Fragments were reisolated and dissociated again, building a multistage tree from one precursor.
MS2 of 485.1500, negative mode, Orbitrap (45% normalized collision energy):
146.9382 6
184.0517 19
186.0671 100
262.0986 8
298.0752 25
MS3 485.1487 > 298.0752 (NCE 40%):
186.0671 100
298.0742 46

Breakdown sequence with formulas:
C26H22ClN6O2- -(C10H9N3O)-> C16H13ClN3O-
Adduct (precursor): [M-H]-. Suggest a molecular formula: C26H23ClN6O2. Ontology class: Benzene and substituted derivatives / Anilides. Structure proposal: O=C(Nc1ccc(C2=NCCN2)cc1)c1ccc(C(=O)Nc2ccc(C3=NCCN3)cc2)c(Cl)c1. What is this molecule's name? Wander.
